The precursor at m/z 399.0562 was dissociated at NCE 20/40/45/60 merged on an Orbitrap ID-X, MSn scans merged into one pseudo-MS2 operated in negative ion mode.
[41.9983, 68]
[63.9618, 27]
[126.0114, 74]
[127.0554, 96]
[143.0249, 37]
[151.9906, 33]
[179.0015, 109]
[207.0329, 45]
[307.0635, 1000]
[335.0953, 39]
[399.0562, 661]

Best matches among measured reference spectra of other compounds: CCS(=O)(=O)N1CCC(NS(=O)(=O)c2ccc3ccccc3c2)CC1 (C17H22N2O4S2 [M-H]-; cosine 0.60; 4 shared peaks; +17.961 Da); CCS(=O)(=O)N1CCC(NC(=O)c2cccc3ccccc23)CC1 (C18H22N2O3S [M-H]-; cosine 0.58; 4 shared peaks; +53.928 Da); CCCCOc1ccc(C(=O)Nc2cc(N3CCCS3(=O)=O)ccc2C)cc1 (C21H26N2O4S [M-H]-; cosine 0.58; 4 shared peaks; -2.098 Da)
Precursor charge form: [M-H]-
So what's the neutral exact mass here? 400.0648
Top-ranked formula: C20H17ClN2O3S
Class-specific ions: 41.9983 = cyanate
SMILES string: O=C(Nc1ccc(Cl)c(N2CCCS2(=O)=O)c1)c1cccc2ccccc12
